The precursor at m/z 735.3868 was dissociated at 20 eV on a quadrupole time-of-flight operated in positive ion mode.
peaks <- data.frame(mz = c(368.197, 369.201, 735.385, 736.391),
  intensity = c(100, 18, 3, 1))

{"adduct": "[2M+H]+", "formula": "C21H25N3O3", "fragments": "368.197 C21H26N3O3+"}
